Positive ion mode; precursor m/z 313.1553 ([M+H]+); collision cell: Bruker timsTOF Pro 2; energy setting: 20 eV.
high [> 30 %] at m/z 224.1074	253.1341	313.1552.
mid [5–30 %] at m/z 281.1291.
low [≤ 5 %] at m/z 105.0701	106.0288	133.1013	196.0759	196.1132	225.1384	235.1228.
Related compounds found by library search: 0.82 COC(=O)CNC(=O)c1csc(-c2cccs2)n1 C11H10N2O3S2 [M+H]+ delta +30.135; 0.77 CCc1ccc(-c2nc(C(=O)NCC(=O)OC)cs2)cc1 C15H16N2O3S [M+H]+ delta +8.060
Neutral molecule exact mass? 312.1474
Determine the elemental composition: C18H20N2O3
Assigned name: methyl 4-{[2-(3-methylphenyl)propyl]carbamoyl}pyridine-2-carboxylate
Give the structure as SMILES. COC(=O)c1cc(C(=O)NCC(C)c2cccc(C)c2)ccn1
